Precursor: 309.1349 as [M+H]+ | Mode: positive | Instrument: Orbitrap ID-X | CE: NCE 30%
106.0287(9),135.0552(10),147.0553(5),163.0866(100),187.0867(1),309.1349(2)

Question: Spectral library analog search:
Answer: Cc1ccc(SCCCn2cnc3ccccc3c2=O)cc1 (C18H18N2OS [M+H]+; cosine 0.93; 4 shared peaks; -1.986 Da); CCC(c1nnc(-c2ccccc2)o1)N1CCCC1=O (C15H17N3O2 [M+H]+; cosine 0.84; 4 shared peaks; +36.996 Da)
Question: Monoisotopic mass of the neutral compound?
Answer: 308.1273
Question: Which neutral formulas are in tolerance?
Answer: C17H16N4O2 (+1.0 ppm), C13H21FO7 (+1.6 ppm), C17H24OS2 (+2.5 ppm), C14H17FN4O3 (-2.7 ppm); 18 CHNOPSFCl formulas within 5 ppm
Question: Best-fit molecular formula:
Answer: C17H16N4O2
Question: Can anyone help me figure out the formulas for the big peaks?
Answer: 163.0866 C9H11N2O+; 147.0553 C8H7N2O+; 135.0552 C7H7N2O+; 106.0287 C6H4NO+
Question: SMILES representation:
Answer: O=C(NCCCn1cnc2ccccc2c1=O)c1ccncc1
